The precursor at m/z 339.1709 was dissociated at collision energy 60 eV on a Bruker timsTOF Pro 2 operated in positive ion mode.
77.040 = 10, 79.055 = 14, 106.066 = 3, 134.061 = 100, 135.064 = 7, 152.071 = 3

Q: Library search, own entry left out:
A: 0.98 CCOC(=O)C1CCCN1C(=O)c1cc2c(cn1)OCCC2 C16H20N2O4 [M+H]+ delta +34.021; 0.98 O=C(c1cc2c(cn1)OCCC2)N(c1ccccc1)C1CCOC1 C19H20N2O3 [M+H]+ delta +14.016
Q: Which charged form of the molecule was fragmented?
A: [M+H]+
Q: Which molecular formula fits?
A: C20H22N2O3
Q: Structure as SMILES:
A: O=C(c1cc2c(cn1)OCCC2)N1CCCOC(c2ccccc2)C1
